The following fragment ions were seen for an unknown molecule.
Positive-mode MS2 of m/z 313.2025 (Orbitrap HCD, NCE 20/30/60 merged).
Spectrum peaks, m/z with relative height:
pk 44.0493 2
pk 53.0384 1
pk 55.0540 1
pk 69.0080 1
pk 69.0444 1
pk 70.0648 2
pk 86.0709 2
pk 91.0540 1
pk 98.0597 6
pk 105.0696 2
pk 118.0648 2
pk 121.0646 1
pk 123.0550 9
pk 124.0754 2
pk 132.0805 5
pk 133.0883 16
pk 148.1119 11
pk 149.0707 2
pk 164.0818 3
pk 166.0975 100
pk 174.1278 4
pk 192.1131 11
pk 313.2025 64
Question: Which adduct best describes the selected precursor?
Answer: [M+H]+
Question: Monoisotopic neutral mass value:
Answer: 312.1950
Question: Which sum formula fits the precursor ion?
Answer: C18H25N4O+
Question: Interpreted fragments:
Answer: 166.0975 C8H12N3O+, 148.1119 C10H14N+, 133.0883 C9H11N+
Question: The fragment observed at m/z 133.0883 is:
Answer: C9H11N+
Question: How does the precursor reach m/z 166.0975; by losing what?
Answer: C10H13N
Question: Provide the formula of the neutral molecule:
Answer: C18H24N4O
Question: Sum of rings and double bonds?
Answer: 9
Question: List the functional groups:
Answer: aniline nitrogen; benzene ring; piperazine; pyrimidine
Question: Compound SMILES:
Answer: Cc1ccc(C)c(N2CCN(c3nc(=O)c(C)c(C)[nH]3)CC2)c1
